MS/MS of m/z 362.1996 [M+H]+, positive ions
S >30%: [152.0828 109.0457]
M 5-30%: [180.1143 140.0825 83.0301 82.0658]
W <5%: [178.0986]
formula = C18H24FN5O2
smiles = CN(Cc1ccc(F)cc1)C(=O)NCCCn1nc2n(c1=O)CCCC2
instrument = Bruker timsTOF Pro 2
collision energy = 60 eV
ccs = 189.1
